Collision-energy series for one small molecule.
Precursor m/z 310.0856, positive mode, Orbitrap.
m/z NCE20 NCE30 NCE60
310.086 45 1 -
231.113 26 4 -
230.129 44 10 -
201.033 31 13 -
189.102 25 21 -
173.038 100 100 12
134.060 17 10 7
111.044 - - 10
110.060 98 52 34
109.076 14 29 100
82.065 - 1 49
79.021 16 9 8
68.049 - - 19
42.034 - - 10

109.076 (C6H9N2+) becomes the base peak at high energy, while 173.038 (C6H9N2O2S+) holds that role at low energy.
ADDUCT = [M+H]+
FRAGMENTS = 231.113 C13H15N2O2+; 230.129 C13H16N3O+; 201.033 C7H9N2O3S+; 189.102 C11H13N2O+; 173.038 C6H9N2O2S+; 134.060 C8H8NO+; 110.060 C6H8NO+; 109.076 C6H9N2+
FORMULA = C13H15N3O4S
SMILES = CC1=NS(=O)(=O)NC(C)=C1CC(=O)Nc1cccc(O)c1
